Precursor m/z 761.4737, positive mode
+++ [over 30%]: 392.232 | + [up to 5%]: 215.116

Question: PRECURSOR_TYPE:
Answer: [2M+Na]+
Question: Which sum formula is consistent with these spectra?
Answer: C22H31N3O2
Question: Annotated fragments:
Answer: 392.232 C22H31N3NaO2+
Question: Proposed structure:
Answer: Cc1ccc(C)c(NC(=O)CN(C)C(=O)NC23CC4CC(CC(C4)C2)C3)c1
Question: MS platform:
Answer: Bruker timsTOF Pro 2
Question: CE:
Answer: 40 eV
Question: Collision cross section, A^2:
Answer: 278.8
